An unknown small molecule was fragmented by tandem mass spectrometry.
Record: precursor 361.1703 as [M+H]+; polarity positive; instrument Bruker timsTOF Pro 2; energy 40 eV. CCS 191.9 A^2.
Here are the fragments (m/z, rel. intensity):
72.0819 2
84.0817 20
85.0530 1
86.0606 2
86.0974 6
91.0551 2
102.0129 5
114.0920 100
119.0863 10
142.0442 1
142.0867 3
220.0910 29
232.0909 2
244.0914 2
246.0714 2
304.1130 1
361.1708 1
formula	C18H24N4O2S
groups	amide, tertiary amine, benzene ring, morpholine
smiles	CCN1CCOC(C(=O)Nc2nnc(C(C)(C)c3ccccc3)s2)C1
name	4-ethyl-N-[5-(2-phenylpropan-2-yl)-1,3,4-thiadiazol-2-yl]morpholine-2-carboxamide
